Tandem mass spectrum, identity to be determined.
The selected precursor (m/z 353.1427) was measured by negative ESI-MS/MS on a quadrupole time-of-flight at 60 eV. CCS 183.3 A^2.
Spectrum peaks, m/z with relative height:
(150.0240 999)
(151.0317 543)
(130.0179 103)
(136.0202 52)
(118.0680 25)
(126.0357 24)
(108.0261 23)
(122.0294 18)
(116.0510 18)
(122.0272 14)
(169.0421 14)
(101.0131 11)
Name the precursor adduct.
[M-H]-
Molecular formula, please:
C19H19FN4O2
In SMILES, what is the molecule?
CCN1C(=O)CC(CNc2nc3cc(F)ccc3o2)C1c1cccnc1
Best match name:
(4S,5R)-1-ethyl-4-{[(5-fluoro-1,3-benzoxazol-2-yl)amino]methyl}-5-(pyridin-3-yl)pyrrolidin-2-one
